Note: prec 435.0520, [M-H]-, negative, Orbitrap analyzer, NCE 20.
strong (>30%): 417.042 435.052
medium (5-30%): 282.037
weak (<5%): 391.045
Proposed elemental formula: C19H13BClF3N2O4. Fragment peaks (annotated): 417.042 C19H10BClF3N2O3-. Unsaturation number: 13. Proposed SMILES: O=C(Nc1ccc(Cl)cc1B(O)O)c1ccc(Oc2ccc(C(F)(F)F)cc2)nc1. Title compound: HSL-IN-1.
